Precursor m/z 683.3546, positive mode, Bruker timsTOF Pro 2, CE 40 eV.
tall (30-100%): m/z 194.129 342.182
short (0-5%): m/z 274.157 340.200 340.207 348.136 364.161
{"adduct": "[2M+H]+", "formula": "C19H23N3O3", "fragments": "342.182 C19H24N3O3+, 194.129 C10H16N3O+", "smiles": "Cc1ccc(CC(=O)N2CCCC(c3noc(C4CC4)n3)C2)cc1O"}
